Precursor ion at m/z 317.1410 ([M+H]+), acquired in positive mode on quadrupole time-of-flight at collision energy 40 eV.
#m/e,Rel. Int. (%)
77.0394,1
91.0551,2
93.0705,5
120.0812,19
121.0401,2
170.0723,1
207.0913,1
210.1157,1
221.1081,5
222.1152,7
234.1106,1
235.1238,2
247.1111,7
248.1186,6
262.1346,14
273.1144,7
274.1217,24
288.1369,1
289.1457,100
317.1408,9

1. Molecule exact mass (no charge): 316.1324
2. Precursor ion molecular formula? C19H17N4O+
3. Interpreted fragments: 289.1457 C18H17N4+, 273.1144 C17H13N4+, 222.1152 C15H14N2+, 221.1081 C15H13N2+
4. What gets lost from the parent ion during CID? CO (carbon monoxide) to 289.1457
5. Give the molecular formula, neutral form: C19H16N4O
6. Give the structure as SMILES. Cc1cc2nc(-c3ccc(Oc4cnccn4)cc3)[nH]c2cc1C
